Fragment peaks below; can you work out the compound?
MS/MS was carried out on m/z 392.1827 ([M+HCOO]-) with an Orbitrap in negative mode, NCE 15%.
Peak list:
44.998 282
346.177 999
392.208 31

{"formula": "C18H25N3O4", "smiles": "C1CN(C(=O)OCC)CCC1NC(=O)c1ccnc(OCC2CC2)c1"}
